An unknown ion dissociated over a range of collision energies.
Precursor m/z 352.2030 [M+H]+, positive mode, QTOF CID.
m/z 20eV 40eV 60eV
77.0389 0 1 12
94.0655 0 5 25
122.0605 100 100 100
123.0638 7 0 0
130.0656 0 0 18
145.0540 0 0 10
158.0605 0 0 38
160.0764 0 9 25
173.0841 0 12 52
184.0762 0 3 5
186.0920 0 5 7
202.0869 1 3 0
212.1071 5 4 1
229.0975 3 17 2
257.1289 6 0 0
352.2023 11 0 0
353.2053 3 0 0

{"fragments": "229.0975 C13H13N2O2+; 173.0841 C11H11NO+; 160.0764 C10H10NO+; 158.0605 C10H8NO+; 130.0656 C9H8N+; 122.0605 C7H8NO+; 94.0655 C6H8N+; 77.0389 C6H5+", "formula": "C21H25N3O2", "smiles": "C1CN(C(=O)c2c(C)ccn2C)CCC1c1c[nH]c2ccc(OC)cc12"}
